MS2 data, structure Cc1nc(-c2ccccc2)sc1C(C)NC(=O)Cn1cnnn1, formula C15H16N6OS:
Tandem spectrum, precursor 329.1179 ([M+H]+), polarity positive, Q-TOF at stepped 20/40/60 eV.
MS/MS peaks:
<x>329.1180 204.0668 202.0692 176.0533 121.0109 104.0497 99.0266 97.0108 65.0388</x>
<y>3 7 100 4 2 5 14 3 5</y>
<annotation>"C15H17N6OS+" "" "C12H12NS+" "C10H10NS+" "" "" "" "" ""</annotation>
